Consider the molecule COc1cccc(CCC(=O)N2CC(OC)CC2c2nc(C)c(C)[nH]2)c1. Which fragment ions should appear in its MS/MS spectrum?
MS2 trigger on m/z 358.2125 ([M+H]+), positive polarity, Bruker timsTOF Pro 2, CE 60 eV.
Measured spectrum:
# Major [over 30%]
147.0923 [C9H11N2+]
# Moderate [5 to 30%]
121.0657 [C8H9O+], 132.0688 [C8H8N2+], 97.0766 [C5H9N2+], 135.0812 [C9H11O+], 105.0705 [C8H9+], 131.0609 [C8H7N2+], 123.0923 [C7H11N2+], 135.0924 [C8H11N2+], 91.0548 [C7H7+]
# Minor [up to 5%]
146.0843 [C9H10N2+], 79.0550 [C6H7+], 77.0398 [C6H5+], 68.0505 [C4H6N+], 103.0547 [C8H7+], 78.0348 [C5H4N+], 145.0767 [C9H9N2+], 151.0874 [C8H11N2O+]
